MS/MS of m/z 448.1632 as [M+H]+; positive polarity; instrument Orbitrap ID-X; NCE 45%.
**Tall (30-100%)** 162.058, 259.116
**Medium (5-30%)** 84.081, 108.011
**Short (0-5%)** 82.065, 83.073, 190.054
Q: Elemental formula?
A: C18H24F3N5O3S
Q: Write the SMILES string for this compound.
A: CS(=O)(=O)N1CCC(C(=O)N2CC3CN(c4nccc(C(F)(F)F)n4)CC3C2)CC1
